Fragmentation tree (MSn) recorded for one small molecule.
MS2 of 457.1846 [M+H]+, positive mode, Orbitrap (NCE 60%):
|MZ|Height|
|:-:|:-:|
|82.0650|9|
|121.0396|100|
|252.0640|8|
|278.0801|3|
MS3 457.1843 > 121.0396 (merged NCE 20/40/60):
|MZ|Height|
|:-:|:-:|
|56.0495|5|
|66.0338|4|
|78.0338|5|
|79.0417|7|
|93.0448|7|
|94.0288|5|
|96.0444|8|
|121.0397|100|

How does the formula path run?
C24H24F3N4O2+ -(C18H19F3N2O)-> C6H5N2O+
State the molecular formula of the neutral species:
C24H23F3N4O2
Enter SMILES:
O=C(Nc1cccnc1)N1CCC(Cc2cccc(Oc3ccc(C(F)(F)F)cn3)c2)CC1
Which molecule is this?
1-Piperidinecarboxamide, N-3-pyridinyl-4-[3-[5-(trifluoromethyl)-2-pyridinyl]oxy]phenyl]methyl]-
